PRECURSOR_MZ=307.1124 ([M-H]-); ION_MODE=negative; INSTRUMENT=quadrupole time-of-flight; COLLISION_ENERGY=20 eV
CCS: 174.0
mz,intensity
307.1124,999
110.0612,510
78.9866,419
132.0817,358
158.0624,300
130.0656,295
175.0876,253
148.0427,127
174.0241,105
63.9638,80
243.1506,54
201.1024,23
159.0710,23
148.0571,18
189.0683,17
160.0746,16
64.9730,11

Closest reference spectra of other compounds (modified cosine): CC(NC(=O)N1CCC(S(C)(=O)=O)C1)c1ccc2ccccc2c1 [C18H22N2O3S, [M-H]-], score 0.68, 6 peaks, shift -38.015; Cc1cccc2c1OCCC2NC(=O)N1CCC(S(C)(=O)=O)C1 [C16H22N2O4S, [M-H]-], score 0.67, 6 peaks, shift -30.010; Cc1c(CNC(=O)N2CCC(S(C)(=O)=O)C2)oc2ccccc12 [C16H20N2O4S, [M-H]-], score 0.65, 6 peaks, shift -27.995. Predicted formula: C15H20N2O3S. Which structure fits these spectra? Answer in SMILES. CC1CS(=O)(=O)CC1NC(=O)NC1CC1c1ccccc1.
